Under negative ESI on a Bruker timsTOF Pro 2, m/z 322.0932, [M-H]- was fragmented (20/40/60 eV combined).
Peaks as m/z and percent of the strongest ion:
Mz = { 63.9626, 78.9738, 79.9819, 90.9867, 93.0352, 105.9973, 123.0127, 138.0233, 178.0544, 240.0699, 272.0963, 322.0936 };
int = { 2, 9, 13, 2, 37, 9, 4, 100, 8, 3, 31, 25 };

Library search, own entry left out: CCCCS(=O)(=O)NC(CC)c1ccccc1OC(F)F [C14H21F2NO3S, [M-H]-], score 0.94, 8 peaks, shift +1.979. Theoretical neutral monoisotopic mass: 323.1003. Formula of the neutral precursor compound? C13H19F2NO4S. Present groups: methoxy, sulfonamide, benzene ring. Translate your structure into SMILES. CCC(NS(=O)(=O)CCOC)c1ccccc1OC(F)F.
